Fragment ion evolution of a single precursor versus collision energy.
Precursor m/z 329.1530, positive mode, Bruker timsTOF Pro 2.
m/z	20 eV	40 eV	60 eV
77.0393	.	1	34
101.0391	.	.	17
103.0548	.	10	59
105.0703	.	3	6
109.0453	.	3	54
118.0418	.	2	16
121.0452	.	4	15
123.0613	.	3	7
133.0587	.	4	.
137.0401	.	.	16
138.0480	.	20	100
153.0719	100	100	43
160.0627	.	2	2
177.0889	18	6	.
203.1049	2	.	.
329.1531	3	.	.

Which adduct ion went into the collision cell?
[M+H]+
Annotated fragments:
153.0719 C9H10FO+; 137.0401 C8H6FO+; 121.0452 C8H6F+; 109.0453 C7H6F+; 103.0548 C8H7+; 101.0391 C8H5+
State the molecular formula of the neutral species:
C16H17FN6O
Best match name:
N4-[1-(3-fluoro-4-methoxyphenyl)ethyl]-6-(1H-pyrazol-1-yl)pyrimidine-4,5-diamine
Candidate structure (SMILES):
COc1ccc(C(C)Nc2ncnc(-n3cccn3)c2N)cc1F
